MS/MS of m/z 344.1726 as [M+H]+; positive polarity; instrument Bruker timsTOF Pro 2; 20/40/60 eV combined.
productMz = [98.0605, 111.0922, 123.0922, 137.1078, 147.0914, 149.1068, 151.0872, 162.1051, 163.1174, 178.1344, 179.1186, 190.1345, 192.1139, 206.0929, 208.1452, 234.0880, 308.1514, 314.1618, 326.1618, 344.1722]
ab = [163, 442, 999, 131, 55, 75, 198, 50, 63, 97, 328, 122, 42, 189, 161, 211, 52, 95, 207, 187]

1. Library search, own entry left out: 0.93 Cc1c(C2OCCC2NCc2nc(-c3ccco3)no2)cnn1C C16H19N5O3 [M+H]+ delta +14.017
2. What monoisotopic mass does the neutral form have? 343.1644
3. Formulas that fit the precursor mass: C17H21N5O3 (+2.6 ppm), C13H26FNO8 (+3.1 ppm), C13H29NO7S (-3.4 ppm), C9H26ClN9OS (-4.8 ppm), C12H21F4N5O2 (+6.4 ppm); 42 CHNOPSFCl formulas within 10 ppm
4. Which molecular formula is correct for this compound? C17H21N5O3
5. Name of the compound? (2R,3S)-N-{[3-(furan-2-yl)-1,2,4-oxadiazol-5-yl]methyl}-2-(1,3,5-trimethyl-1H-pyrazol-4-yl)oxolan-3-amine
6. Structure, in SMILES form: c1ccoc1-c1noc(CNC2CCOC2c2c(C)nn(C)c2C)n1
